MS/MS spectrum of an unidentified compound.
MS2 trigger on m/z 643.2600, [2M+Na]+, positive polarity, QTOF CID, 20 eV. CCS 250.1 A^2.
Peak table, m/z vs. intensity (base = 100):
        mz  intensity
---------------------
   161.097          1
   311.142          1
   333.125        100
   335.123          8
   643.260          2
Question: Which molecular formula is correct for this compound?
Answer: C15H22N2O3S
Question: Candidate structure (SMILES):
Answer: O=S(=O)(CC1CCCN1C(=O)c1ccc(C)c(C)c1)NC
